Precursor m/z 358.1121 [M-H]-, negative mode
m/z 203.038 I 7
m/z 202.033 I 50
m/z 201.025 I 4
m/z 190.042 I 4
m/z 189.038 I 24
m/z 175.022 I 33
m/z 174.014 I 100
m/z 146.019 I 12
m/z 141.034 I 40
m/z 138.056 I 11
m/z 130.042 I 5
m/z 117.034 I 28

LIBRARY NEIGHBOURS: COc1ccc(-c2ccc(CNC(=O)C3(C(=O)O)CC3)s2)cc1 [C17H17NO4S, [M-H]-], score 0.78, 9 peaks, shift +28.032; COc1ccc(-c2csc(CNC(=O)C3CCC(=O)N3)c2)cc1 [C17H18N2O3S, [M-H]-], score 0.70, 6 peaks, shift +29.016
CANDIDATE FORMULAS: C19H21NO4S (+0.7 ppm), C12H21N7O2S2 (-1.2 ppm), C16H22FNO5S (-2.5 ppm), C19H18FNO5 (+6.9 ppm), C10H18N9O4P (-7.1 ppm); 83 CHNOPSFCl formulas within 10 ppm
FORMULA: C19H21NO4S
GROUPS: carboxylic acid; amide; methoxy; benzene ring; thiophene
SMILES: c1cc(OC)ccc1-c1ccc(CNC(=O)C2CCC(C(=O)O)C2)s1
NAME: rac-(1R,3S)-3-({[5-(4-methoxyphenyl)thiophen-2-yl]methyl}carbamoyl)cyclopentane-1-carboxylic acid
INSTRUMENT: Bruker timsTOF Pro 2
COLLISION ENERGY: 60 eV
CCS: 197.7
